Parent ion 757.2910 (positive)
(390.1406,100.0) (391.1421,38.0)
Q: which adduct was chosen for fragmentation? [2M+Na]+. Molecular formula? C18H20F3N3O2. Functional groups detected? amide, benzene ring, pyrazole, trifluoromethyl. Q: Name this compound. 1,4-dimethyl-N-{4-[3-(trifluoromethyl)phenyl]oxan-4-yl}-1H-pyrazole-3-carboxamide. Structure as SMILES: c1(C(=O)NC2(c3cccc(C(F)(F)F)c3)CCOCC2)nn(C)cc1C. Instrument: Bruker timsTOF Pro 2. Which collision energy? 20/40/60 eV combined. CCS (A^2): 262.5.
